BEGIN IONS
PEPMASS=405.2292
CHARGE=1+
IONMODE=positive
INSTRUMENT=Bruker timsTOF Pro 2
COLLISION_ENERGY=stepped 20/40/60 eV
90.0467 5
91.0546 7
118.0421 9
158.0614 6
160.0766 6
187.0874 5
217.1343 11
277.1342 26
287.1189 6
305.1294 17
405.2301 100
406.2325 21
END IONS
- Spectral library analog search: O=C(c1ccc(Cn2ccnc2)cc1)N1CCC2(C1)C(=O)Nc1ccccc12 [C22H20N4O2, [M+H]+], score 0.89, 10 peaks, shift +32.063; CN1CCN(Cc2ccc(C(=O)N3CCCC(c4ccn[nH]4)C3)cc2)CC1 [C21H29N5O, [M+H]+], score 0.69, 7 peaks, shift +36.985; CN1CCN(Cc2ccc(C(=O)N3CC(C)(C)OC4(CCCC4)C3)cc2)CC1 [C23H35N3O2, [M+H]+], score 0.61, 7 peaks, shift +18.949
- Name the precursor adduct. [M+H]+
- Which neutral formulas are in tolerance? C17H28N10S (0.0 ppm), C24H28N4O2 (+1.7 ppm), C14H35ClFN6O2P (-3.1 ppm), C18H36ClF3N2S (-5.1 ppm); 77 CHNOPSFCl formulas within 10 ppm
- Formula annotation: C24H28N4O2
- For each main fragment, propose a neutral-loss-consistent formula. 305.1294 C19H17N2O2+; 287.1189 C19H15N2O+; 277.1342 C18H17N2O+; 217.1343 C13H17N2O+; 91.0546 C7H7+
- Molecular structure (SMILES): CN1CCN(Cc2ccc(C(=O)N3CCC4(C3)C(=O)Nc3ccccc34)cc2)CC1
